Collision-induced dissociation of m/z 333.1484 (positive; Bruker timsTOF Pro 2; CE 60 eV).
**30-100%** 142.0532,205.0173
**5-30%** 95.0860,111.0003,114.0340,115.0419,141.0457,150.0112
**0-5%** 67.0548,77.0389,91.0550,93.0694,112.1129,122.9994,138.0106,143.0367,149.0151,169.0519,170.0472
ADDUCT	[M+H]+
FORMULA	C17H21ClN4O
SMILES	NCC1CCC(NC(=O)c2ccn(-c3ccc(Cl)cc3)n2)CC1
NAME	1-(4-chlorophenyl)-N-[(1r,4r)-4-(aminomethyl)cyclohexyl]-1H-pyrazole-3-carboxamide
